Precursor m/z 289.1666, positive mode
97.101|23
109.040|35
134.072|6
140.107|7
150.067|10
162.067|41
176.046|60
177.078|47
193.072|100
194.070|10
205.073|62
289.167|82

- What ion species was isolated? [M+H]+
- Formula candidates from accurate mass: C15H20N4O2 (+2.4 ppm), C15H28OS2 (+4.0 ppm), C12H24ClF3N2 (+4.6 ppm); 15 CHNOPSFCl formulas within 10 ppm
- Give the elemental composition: C15H20N4O2
- Which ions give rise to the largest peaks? 205.073 C9H9N4O2+, 193.072 C8H9N4O2+, 177.078 C8H9N4O+, 176.046 C8H6N3O2+, 109.040 C5H5N2O+
- Which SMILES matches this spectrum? CC(C)C1CC1CNC(=O)c1cc(-c2ccn(C)n2)on1
- Which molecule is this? rac-5-(1-methyl-1H-pyrazol-3-yl)-N-{[(1R,2S)-2-(propan-2-yl)cyclopropyl]methyl}-1,2-oxazole-3-carboxamide
- Instrument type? Bruker timsTOF Pro 2
- Collision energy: 20 eV
- Collision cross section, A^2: 170.7
